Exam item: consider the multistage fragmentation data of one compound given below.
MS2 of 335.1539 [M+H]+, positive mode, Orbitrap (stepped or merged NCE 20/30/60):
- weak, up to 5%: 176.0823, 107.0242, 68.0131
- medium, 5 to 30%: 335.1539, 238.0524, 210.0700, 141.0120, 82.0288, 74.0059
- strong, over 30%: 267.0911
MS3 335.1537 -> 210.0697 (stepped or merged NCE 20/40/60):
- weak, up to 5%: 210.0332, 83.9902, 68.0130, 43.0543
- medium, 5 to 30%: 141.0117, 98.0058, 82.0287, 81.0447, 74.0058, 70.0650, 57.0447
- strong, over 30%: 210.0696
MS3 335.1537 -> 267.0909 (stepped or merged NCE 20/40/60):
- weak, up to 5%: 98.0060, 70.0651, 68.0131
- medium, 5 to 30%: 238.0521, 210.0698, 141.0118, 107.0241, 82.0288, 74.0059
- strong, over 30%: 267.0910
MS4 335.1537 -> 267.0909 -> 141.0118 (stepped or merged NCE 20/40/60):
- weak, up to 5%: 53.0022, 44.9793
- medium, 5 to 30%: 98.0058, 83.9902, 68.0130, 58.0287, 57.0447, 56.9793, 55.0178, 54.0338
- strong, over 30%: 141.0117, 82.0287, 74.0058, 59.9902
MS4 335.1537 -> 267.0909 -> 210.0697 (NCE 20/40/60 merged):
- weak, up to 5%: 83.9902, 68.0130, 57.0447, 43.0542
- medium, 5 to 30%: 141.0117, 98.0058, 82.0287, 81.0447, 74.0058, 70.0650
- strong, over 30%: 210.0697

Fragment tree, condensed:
C16H23N4O2S+ -(C5H8)-> C11H15N4O2S+
formula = C16H22N4O2S
smiles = CCCc1nc(SC2CCCC2)c2c(=O)n(C)c(=O)n(C)c2n1
